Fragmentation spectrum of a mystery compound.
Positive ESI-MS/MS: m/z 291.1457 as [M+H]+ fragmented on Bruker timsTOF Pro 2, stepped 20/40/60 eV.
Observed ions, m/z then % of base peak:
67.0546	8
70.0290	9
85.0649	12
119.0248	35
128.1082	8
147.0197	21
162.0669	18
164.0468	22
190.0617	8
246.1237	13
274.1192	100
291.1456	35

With [M+H]+ as the ion type, we get M = 291.1457 - 1.0073 = 290.1384.
Note: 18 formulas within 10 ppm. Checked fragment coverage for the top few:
C9H21F3N4OS -1.4 ppm, 73%
C14H18N4O3 +1.8 ppm, 100%
C12H23N2O4P -3.9 ppm, 73%
C10H22F3N2O2P +4.6 ppm, 71%
C9H19ClN8O +4.8 ppm, 79%
Taking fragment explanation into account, C14H18N4O3 ranks highest (+1.8 ppm; RDBE 8).
Fragment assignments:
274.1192 C14H16N3O3+, loss of ammonia (H3N)
246.1237 C13H16N3O2+, loss of formamide (or NH3 + CO) (CH3NO)
164.0468 C7H6N3O2+, loss of C7H13NO
162.0669 C8H8N3O+, loss of C6H11NO2
147.0197 C7H3N2O2+, loss of C7H16N2O
119.0248 C6H3N2O+, loss of C8H16N2O2
85.0649 C5H9O+, loss of C9H10N4O2
Substructure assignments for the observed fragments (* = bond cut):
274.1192 *C(=O)c1ccc(NC(=O)N2CCOCC3(CC3)C2)cn1
246.1237 *c1ccc(NC(=O)N2CCOCC3(CC3)C2)cn1
164.0468 *C(=O)Nc1ccc(C(N)=O)nc1
147.0197 *C(=O)Nc1ccc(C(*)=O)nc1
Formula C14H18N4O3 - structure NC(=O)c1ccc(NC(=O)N2CCOCC3(CC3)C2)cn1.
